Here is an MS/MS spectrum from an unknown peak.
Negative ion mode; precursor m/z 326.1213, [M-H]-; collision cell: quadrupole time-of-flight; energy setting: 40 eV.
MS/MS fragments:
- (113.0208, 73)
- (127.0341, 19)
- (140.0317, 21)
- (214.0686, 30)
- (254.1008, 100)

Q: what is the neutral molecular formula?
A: C16H19F2NO4
Q: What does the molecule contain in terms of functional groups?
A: carboxylic acid, amide, benzene ring, aryl fluoride
Q: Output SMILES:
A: O=C(O)CCN(Cc1ccc(F)c(F)c1)C(=O)CC1CCOC1
Q: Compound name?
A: 3-{N-[(3,4-difluorophenyl)methyl]-2-(oxolan-3-yl)acetamido}propanoic acid
